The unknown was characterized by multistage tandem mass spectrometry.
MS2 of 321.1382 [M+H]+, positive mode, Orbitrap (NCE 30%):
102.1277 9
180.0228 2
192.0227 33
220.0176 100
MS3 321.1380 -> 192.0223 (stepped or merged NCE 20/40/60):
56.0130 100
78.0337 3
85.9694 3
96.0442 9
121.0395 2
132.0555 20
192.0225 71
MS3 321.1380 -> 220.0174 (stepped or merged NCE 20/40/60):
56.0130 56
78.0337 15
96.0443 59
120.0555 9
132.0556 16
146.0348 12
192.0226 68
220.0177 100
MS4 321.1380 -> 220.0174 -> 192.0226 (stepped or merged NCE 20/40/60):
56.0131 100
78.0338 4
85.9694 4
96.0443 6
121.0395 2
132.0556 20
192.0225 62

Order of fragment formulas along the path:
C15H21N4O2S+ -(C7H15NO)-> C8H6N3OS+
C15H21N4O2S+ -(C6H15N)-> C9H6N3O2S+ -(CO)-> C8H6N3OS+
{"formula": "C15H20N4O2S", "smiles": "CC(C)N(C(=O)CSc1nc(=O)n2ccccc2n1)C(C)C"}
